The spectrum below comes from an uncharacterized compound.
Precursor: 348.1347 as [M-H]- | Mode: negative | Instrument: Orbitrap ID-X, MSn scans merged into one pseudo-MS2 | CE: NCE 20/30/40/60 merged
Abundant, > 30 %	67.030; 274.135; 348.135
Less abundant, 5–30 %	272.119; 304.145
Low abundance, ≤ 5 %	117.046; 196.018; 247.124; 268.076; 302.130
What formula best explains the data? C20H19N3O3. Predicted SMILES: c1c(Cn2cccn2)cccc1-c1cncc(C2OCCC2C(=O)O)c1.
